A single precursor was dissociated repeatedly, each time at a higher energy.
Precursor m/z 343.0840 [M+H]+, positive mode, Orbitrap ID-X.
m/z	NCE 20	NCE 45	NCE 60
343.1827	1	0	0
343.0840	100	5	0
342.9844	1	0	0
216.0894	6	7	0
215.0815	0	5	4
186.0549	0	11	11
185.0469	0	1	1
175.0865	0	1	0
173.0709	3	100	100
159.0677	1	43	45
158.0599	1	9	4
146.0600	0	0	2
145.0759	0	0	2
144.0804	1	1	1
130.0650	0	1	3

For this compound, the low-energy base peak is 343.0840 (C18H16ClN2O3+) and the high-energy base peak is 173.0709 (C10H9N2O+).
Q: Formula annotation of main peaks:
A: 186.0549 C11H8NO2+; 173.0709 C10H9N2O+
Q: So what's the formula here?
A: C18H15ClN2O3
Q: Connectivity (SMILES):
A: O=C(COc1ccc(Cl)cc1)NCc1cncc(-c2ccco2)c1
